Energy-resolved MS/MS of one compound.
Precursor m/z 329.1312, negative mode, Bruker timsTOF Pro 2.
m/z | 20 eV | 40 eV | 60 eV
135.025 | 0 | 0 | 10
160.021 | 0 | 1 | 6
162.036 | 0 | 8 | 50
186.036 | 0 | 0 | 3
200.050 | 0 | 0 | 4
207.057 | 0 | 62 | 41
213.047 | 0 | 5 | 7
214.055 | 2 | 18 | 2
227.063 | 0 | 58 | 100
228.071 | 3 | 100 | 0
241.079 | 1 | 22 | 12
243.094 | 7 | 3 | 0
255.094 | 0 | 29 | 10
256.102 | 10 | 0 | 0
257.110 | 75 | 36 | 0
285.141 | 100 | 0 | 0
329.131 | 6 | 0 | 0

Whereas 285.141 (C17H18FN2O-) is the most intense fragment under gentle conditions, 227.063 (C13H8FN2O-) prevails under harsh ones.
{"adduct": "[M-H]-", "fragments": "285.141 C17H18FN2O-, 257.110 C15H14FN2O-, 255.094 C15H12FN2O-, 241.079 C14H10FN2O-, 228.071 C13H9FN2O-, 227.063 C13H8FN2O-, 214.055 C12H7FN2O-", "formula": "C18H19FN2O3", "smiles": "C(=Cc1ccc(OCC)c(F)c1)c1ncc(C(=O)O)c(C(C)C)n1"}
